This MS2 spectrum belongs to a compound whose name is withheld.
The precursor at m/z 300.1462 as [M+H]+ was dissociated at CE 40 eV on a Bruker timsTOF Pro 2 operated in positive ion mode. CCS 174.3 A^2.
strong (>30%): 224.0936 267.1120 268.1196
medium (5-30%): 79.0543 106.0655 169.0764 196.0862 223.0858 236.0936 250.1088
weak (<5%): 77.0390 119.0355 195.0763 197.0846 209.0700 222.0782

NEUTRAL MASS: 299.1382
FRAGMENTS: 268.1196 C14H14N5O+; 267.1120 C14H13N5O+; 236.0936 C13H10N5+; 224.0936 C12H10N5+; 106.0655 C7H8N+
NEUTRAL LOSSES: CH4O (methanol) to 268.1196
DIAGNOSTIC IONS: 77.0390 = phenyl
FORMULA: C15H17N5O2
RDBE: 10
GROUPS: alcohol; methoxy; aniline nitrogen; benzene ring; pyrazole; pyrimidine
NAME: 2-(4-{[3-(methoxymethyl)phenyl]amino}-1H-pyrazolo[3,4-d]pyrimidin-1-yl)ethan-1-ol
SMILES: c12cnn(CCO)c1ncnc2Nc1cccc(COC)c1
